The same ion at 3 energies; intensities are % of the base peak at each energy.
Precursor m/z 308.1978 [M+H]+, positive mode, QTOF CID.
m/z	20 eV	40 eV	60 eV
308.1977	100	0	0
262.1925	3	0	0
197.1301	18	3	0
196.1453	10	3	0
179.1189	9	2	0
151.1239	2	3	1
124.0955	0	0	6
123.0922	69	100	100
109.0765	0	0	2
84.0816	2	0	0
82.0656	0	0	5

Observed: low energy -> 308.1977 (C16H26N3O3+) base peak; high energy -> 123.0922 (C7H11N2+) base peak.
Identify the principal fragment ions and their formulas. 196.1453 C10H18N3O+, 123.0922 C7H11N2+. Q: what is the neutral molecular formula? C16H25N3O3. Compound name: 2-cyclopropyl-2-{2-[(1,3,5-trimethyl-1H-pyrazol-4-yl)methyl]propanamido}propanoic acid. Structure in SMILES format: Cc1nn(C)c(C)c1CC(C)C(=O)NC(C)(C(=O)O)C1CC1.
